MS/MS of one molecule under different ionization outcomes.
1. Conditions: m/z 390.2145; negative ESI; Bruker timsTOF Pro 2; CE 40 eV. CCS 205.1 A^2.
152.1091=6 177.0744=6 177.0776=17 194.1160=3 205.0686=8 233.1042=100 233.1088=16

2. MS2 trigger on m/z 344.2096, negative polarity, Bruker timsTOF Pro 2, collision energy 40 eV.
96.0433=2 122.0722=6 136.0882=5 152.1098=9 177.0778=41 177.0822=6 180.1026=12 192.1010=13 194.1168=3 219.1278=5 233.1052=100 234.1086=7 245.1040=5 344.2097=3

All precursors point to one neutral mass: 345.2163 from 390.2145 as [M+HCOO]-, 345.2169 from 344.2096 as [M-H]-.
Write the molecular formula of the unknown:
C18H27N5O2
Main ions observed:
from the [M+HCOO]- precursor, 233.1042 C11H13N4O2-, 177.0776 C8H9N4O-, 152.1091 C9H14NO-
What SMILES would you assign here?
CN(C)c1nccc(CNC(=O)C2CC(=O)N(C3CCCCC3)C2)n1
